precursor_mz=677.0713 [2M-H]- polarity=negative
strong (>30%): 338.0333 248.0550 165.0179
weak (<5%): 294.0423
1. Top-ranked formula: C15H14FNO3S2
2. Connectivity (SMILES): Cc1c(C(=O)NC2(C(=O)O)CCSC2)sc2cccc(F)c12
3. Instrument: Bruker timsTOF Pro 2
4. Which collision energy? 20/40/60 eV combined
5. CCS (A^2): 241.9
